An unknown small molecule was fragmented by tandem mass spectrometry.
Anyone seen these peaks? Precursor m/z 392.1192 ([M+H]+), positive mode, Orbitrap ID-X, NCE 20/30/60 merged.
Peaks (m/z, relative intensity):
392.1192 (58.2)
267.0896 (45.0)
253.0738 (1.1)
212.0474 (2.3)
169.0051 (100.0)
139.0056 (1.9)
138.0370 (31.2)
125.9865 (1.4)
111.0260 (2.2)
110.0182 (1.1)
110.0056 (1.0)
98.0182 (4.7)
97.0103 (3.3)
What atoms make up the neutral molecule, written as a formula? C19H22ClN3O2S. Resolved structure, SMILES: COc1ccc(Cl)cc1C(=O)N1CCN(Cc2nc(C3CC3)cs2)CC1.
